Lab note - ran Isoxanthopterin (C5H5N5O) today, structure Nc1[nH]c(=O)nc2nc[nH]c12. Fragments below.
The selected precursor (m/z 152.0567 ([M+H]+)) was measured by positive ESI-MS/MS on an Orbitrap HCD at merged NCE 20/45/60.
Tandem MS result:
# M/Z Height
152.0566 100
135.0298 49
134.0458 4
110.0345 4
109.0504 4
108.0190 4
107.0348 12
81.0079 3
80.0239 8
55.0289 3
43.0289 3
